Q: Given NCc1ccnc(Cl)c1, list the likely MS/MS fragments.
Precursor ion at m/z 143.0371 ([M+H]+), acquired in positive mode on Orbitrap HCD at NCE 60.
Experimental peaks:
strong (>30%): 114.010 [C5H5ClN+]
medium (5-30%): 78.034 [C5H4N+] 80.049 [C5H6N+] 99.000 72.984 90.034 [C6H4N+] 126.011 [C6H5ClN+] 91.042 [C6H5N+]
weak (<5%): 63.023 [C5H3+] 51.023 107.060 [C6H7N2+]
